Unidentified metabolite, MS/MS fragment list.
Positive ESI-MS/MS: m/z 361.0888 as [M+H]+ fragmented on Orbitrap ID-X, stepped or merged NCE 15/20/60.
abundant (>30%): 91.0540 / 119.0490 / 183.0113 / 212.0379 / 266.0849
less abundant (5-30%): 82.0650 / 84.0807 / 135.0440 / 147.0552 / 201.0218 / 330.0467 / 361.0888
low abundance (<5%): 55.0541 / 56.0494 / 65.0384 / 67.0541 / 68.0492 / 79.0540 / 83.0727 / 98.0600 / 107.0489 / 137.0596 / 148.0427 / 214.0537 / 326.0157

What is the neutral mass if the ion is [M+H]+? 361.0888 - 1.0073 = 360.0815 Da.
The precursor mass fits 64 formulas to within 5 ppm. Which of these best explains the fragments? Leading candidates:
C12H14F2N6O3S -0.3 ppm, 100%
C14H20N2O5S2 +0.4 ppm, 100%
C16H17N4O2PS +1.5 ppm, 100%
Parsimony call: C14H20N2O5S2 (+0.4 ppm, RDBE 6) beats C12H14F2N6O3S, which covers the fragments equally but needs more heteroatom kinds.
With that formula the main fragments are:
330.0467 C13H16NO5S2+, loss of methylamine (CH5N)
266.0849 C13H16NO3S+, loss of CH5NO2S
212.0379 C9H10NO3S+, loss of C5H11NO2S
183.0113 C8H7O3S+, loss of C6H14N2O2S
119.0490 C8H7O+, loss of C6H14N2O4S2
91.0540 C7H7+, loss of C7H14N2O5S2; benzyl/tropylium
84.0807 C5H10N+, loss of C9H11NO5S2; tetrahydropyridinium (piperidine type)
82.0650 C5H8N+, loss of C9H13NO5S2
65.0384 C5H5+, loss of C9H16N2O5S2
Output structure CNS(=O)(=O)C1CCN(S(=O)(=O)c2cccc3c2OCC3)CC1, formula C14H20N2O5S2.
